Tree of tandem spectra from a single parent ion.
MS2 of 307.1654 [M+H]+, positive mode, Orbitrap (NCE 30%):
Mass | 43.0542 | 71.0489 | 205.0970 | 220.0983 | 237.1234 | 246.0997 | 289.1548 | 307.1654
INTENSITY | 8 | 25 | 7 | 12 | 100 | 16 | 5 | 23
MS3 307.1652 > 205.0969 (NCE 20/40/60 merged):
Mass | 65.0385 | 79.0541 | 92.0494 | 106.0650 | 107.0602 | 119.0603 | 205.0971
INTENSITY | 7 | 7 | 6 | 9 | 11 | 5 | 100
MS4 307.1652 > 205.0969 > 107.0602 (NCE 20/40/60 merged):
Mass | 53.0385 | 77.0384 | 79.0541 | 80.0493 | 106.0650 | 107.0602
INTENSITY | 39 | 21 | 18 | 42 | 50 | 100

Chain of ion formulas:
C16H23N2O4+ -(C5H10O2)-> C11H13N2O2+
Formula	C16H22N2O4
Smiles	CCCC(=O)Nc1cc(C(=O)OC)ccc1N1CCOCC1
